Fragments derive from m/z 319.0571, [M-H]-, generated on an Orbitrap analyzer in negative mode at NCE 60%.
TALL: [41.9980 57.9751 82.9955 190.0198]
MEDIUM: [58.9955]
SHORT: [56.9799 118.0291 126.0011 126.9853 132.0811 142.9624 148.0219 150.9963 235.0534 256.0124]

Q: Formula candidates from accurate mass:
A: C11H16ClF3O5 (+1.7 ppm), C16H17O3PS (+2.4 ppm), C15H16N2O2S2 (-2.9 ppm), C14H16Cl2F2N2 (-4.6 ppm); 43 CHNOPSFCl formulas within 5 ppm
Q: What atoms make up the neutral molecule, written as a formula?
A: C15H16N2O2S2
Q: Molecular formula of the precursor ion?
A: C15H15N2O2S2-
Q: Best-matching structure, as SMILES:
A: O=C(NC(=S)N(CCO)Cc1ccccc1)c1cccs1
